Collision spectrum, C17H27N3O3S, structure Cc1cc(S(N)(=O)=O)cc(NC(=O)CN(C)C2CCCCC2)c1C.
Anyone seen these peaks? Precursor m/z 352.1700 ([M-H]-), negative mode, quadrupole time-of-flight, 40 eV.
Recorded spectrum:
Ion m/z = 78.9730, 79.9810, 135.0936, 183.0360, 198.0464, 199.0549, 222.0457, 225.0340, 334.1612, 352.1717
rel_int = 4, 5, 8, 9, 3, 100, 4, 5, 7, 25
ann = HNO2S-, H2NO2S-, C8H11N2-, C8H9NO2S-, C8H10N2O2S-, C8H11N2O2S-, C10H10N2O2S-, C9H9N2O3S-, C17H24N3O2S-, C17H26N3O3S-
